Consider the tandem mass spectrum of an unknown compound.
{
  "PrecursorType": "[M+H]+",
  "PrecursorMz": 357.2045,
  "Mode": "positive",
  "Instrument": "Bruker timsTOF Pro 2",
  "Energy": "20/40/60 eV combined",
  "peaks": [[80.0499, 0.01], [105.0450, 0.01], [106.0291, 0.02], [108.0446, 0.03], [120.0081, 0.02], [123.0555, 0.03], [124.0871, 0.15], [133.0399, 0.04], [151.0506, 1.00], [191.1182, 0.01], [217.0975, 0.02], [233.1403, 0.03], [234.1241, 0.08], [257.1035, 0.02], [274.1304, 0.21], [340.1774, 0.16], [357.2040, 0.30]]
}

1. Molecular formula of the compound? C18H24N6O2
2. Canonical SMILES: Cn1cc(C(N)=O)cc1C(=O)N1CCCCC1c1nnc2n1CCCC2
